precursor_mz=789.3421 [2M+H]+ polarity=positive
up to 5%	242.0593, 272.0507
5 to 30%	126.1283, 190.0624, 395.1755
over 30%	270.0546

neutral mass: 394.1675
formula: C18H26N4O4S
fragments: 270.0546 C10H12N3O4S+; 242.0593 C9H12N3O3S+; 190.0624 C9H8N3O2+; 126.1283 C8H16N+
groups: amide, sulfonamide, pyrimidine
smiles: CS(=O)(=O)N1CCc2c(ncn(CC(=O)N(C3CCCC3)C3CC3)c2=O)C1
instrument: Bruker timsTOF Pro 2
collision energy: 60 eV
ccs: 271.4
